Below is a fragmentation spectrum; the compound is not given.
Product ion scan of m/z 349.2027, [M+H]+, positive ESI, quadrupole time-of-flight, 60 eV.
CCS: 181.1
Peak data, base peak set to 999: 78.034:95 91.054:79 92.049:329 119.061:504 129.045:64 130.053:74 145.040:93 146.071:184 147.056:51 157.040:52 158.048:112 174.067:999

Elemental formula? C21H24N4O
Canonical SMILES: NCc1ccc2nc(C(=O)N3CCCC3CCc3ccccc3)cn2c1
Chemical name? 1-{2-[2-(2-phenylethyl)pyrrolidine-1-carbonyl]imidazo[1,2-a]pyridin-6-yl}methanamine
